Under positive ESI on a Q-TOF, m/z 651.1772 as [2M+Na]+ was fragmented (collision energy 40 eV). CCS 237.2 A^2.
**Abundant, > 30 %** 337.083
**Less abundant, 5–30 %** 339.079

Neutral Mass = 314.0936
Formula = C13H18N2O5S
